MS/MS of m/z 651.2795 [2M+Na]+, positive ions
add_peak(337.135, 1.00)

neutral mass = 314.1453
formula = C18H22N2OS
fragments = 337.135 C18H22N2NaOS+
instrument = Bruker timsTOF Pro 2
collision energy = 20 eV
ccs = 251.1
